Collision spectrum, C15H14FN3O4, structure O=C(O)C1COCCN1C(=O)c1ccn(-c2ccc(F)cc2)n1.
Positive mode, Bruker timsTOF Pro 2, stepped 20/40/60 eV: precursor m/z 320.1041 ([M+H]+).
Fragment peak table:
No.  m/z  相対強度 %  帰属
1  86.061  4  C4H8NO+
2  95.030  2  C6H4F+
3  107.030  5
4  134.041  21
5  141.045  4
6  160.044  9  C9H5FN2+
7  161.051  5  C9H6FN2+
8  189.047  100  C10H6FN2O+
9  274.099  15  C14H13FN3O2+
10  320.105  6  C15H15FN3O4+
